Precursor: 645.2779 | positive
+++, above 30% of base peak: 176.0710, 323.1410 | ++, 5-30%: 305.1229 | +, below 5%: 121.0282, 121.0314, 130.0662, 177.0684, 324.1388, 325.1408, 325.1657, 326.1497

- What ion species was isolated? [2M+H]+
- Based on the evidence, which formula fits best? C16H22N2O3S
- Formula, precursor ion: C32H45N4O6S2+
- Fragmentation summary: 323.1410 C16H23N2O3S+; 176.0710 C10H10NO2+
- Substructure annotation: amide, benzene ring
- SMILES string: CC(=O)N(C)c1ccc(C(=O)N2CC(C)S(=O)C(C)C2)cc1
- Which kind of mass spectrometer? Bruker timsTOF Pro 2
- Energy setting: stepped 20/40/60 eV
